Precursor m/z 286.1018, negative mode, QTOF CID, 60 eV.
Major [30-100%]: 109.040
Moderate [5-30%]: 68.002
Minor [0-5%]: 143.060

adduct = [M-H]-
neutral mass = 287.1092
formula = C15H17N3OS
name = N-{5-[4-(propan-2-yl)phenyl]-1,3,4-thiadiazol-2-yl}cyclopropanecarboxamide
smiles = CC(C)c1ccc(-c2nnc(NC(=O)C3CC3)s2)cc1
